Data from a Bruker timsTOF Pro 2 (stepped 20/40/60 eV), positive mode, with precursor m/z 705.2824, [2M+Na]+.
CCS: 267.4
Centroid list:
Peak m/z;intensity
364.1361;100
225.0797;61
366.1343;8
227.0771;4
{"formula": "C17H24FNO3S"}
